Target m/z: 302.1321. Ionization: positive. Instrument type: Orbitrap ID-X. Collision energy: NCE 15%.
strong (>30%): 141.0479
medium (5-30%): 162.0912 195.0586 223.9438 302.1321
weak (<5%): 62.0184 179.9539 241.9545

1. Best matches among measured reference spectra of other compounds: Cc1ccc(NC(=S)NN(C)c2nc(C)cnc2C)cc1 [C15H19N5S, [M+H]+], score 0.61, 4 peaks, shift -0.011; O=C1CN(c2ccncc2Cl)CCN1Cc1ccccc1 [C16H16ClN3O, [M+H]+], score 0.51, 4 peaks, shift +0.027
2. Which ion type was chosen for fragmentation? [M+H]+
3. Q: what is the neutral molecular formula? C16H19N3OS
4. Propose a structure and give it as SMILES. Cc1cccc(NC(=O)CCSc2nc(C)cc(C)n2)c1
